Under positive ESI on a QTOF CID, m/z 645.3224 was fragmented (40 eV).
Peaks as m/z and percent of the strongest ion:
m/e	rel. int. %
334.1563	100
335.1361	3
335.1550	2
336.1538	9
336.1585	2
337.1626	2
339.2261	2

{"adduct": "[2M+Na]+", "neutral_mass": "311.1667", "formula": "C15H25N3O2S", "fragments": "334.1563 C15H25N3NaO2S+"}
